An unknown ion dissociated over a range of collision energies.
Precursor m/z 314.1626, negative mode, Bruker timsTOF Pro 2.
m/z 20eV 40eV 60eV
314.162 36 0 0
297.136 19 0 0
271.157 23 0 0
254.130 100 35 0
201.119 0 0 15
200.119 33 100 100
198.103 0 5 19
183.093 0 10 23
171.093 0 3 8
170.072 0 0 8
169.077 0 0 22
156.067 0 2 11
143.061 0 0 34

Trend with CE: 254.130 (C15H16N3O-) dominant early, 200.119 (C12H14N3-) dominant late.
Name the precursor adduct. [M-H]-. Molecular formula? C16H21N5O2. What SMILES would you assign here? NC(=O)NCCC(=O)N1CCC(c2nc3ccccc3[nH]2)CC1. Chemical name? {3-[4-(1H-1,3-benzodiazol-2-yl)piperidin-1-yl]-3-oxopropyl}urea.
